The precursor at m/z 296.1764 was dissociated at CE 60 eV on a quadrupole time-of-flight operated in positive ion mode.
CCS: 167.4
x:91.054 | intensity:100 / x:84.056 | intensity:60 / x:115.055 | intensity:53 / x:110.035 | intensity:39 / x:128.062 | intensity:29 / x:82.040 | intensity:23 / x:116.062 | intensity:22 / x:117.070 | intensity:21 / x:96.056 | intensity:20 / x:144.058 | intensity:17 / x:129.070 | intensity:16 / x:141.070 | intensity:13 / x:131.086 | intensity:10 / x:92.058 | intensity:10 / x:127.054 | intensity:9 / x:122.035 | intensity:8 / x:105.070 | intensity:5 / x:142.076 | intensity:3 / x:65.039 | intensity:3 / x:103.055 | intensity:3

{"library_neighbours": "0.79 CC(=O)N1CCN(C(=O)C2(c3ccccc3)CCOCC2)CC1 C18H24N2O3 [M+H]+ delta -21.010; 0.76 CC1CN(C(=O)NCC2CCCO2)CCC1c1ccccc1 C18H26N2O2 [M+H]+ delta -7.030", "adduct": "[M+H]+", "neutral_mass": "295.1685", "candidate_formulas": "C10H23ClFN7 (+1.3 ppm), C18H21N3O (+2.2 ppm), C16H26NO2P (-3.4 ppm), C17H26ClNO (-4.0 ppm), C13H21F4N3 (+6.7 ppm); 15 CHNOPSFCl formulas within 10 ppm", "formula": "C18H21N3O", "precursor_ion": "C18H22N3O+", "fragments": "128.062 C10H8+, 115.055 C9H7+, 110.035 C4H4N3O+, 91.054 C7H7+, 84.056 C3H6N3+", "groups": "amide, benzene ring, pyrazole", "smiles": "O=C(CC1CC1c1ccccc1)Nc1ccnn1CC1CC1"}
